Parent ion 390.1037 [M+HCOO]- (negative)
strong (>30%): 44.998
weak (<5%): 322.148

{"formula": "C16H16FN5OS", "precursor_ion": "C17H17FN5O3S-", "smiles": "NC(=O)c1cccc(-c2nc(-c3cn(CCCCF)nn3)cs2)c1", "name": "3-{4-[1-(4-fluorobutyl)-1H-1,2,3-triazol-4-yl]-1,3-thiazol-2-yl}benzamide", "instrument": "Orbitrap ID-X", "collision_energy": "NCE 20%"}
